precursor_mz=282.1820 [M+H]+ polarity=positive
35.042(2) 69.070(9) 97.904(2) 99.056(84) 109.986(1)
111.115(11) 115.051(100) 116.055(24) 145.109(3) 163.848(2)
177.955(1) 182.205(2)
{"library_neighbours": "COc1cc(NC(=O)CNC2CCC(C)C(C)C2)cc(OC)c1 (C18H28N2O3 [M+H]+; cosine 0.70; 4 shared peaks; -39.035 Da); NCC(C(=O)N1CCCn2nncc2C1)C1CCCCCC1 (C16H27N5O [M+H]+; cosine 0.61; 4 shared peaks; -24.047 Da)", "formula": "C14H23N3O3", "fragments": "115.051 C4H7N2O2+; 111.115 C8H15+; 99.056 C4H7N2O+; 69.070 C5H9+", "groups": "amide; lactam; piperazine", "smiles": "CC1CCCC(NC(=O)C(=O)N2CCNC(=O)C2)CC1", "instrument": "Bruker timsTOF Pro 2", "collision_energy": "40 eV", "ccs": "195.6"}
